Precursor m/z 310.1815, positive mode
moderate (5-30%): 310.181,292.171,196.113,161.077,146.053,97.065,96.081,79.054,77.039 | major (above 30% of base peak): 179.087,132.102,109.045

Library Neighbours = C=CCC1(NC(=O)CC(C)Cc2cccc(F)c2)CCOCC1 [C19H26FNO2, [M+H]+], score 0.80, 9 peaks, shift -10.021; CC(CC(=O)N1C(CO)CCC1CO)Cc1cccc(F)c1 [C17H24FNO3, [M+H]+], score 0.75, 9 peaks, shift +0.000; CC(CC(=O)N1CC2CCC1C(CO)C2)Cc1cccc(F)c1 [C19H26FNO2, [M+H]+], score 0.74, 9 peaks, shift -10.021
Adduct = [M+H]+
Formula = C17H24FNO3
Fragments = 179.087 C11H12FO+; 132.102 C6H14NO2+; 109.045 C7H6F+
Diagnostic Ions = 109.045 = fluorobenzyl; 77.039 = phenyl
Groups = amide; alcohol; benzene ring; aryl fluoride
Smiles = CC(CC(=O)NC1CC(CO)(CO)C1)Cc1cccc(F)c1
Instrument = Bruker timsTOF Pro 2
Collision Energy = 20/40/60 eV combined
Ccs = 170.7
